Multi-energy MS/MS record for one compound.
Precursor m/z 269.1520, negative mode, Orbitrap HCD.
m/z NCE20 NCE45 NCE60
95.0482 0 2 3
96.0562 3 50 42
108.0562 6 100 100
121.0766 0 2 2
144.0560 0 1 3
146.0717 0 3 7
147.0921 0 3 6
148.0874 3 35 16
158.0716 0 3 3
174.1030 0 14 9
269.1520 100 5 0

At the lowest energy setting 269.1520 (C14H17N6-) is the base peak; at the highest, 108.0562 (C5H6N3-) is.
In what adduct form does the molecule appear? [M-H]-. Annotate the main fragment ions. 174.1030 C10H12N3-; 148.0874 C8H10N3-; 108.0562 C5H6N3-; 96.0562 C4H6N3-. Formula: C14H18N6. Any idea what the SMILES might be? Cc1nc(C2CN(c3ncnc4c3CCCC4)C2)n[nH]1.
